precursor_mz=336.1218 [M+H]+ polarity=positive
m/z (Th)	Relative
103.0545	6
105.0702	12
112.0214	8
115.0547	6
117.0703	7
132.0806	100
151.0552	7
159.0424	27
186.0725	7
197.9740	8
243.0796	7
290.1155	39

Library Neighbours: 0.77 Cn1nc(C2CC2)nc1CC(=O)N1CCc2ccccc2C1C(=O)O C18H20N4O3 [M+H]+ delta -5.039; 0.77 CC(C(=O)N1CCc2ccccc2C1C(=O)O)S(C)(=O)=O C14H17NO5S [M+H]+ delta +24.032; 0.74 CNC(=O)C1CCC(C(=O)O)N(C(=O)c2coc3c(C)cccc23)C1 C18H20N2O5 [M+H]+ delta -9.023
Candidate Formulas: C15H26ClNOS2 (+0.3 ppm), C14H22ClNO6 (+2.9 ppm), C18H16F3NO2 (+3.6 ppm), C16H13N7O2 (+4.3 ppm); 37 CHNOPSFCl formulas within 5 ppm
Formula: C18H16F3NO2
Smiles: O=C(C(O)c1cccc(C(F)(F)F)c1)N1CCc2ccccc2C1
Instrument: Orbitrap ID-X
Collision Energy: NCE 20/30/60 merged
